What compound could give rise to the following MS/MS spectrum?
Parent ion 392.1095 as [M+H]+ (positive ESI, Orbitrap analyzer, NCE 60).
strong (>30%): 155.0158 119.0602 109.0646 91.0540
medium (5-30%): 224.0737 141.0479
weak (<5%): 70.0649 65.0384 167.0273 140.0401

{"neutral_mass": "391.1024", "fragments": "224.0737 C11H14NO2S+; 155.0158 C7H7O2S+; 141.0479 C6H9N2S+; 91.0540 C7H7+; 70.0649 C4H8N+; 65.0384 C5H5+", "diagnostic_ions": "70.0649 = pyrrolinium (proline/pyrrolidine immonium)", "formula": "C18H21N3O3S2", "rdbe": "10", "groups": "amide; sulfonamide; benzene ring; pyrrolidine; thiazole", "smiles": "Cc1ccc(S(=O)(=O)N2CCCC2C(=O)Nc2nc3c(s2)CCC3)cc1"}
